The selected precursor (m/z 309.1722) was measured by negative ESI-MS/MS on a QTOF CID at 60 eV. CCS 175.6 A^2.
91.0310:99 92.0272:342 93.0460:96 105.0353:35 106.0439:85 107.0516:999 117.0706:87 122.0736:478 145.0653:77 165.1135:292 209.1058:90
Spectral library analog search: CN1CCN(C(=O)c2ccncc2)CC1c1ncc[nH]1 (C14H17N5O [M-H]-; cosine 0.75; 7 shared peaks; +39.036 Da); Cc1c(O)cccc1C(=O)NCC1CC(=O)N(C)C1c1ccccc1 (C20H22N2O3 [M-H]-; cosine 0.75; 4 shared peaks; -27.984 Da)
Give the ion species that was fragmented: [M-H]-
Candidate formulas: C18H22N4O (+0.4 ppm), C18H30S2 (+1.9 ppm), C15H28F2O2S (+5.4 ppm); 23 CHNOPSFCl formulas within 10 ppm
State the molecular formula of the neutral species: C18H22N4O
Suggested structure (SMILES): CN1CCN(C(=O)c2cccc3c2CCC3)CC1c1ncc[nH]1
